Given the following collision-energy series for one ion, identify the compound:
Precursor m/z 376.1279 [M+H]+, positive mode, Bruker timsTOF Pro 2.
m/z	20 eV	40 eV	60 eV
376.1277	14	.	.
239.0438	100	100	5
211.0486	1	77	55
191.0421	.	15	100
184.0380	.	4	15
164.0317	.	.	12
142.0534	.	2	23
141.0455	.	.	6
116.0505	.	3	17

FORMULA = C19H16F3N3O2
SMILES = COc1ccc(C)cc1NC(=O)c1cccc(-n2ccc(C(F)(F)F)n2)c1
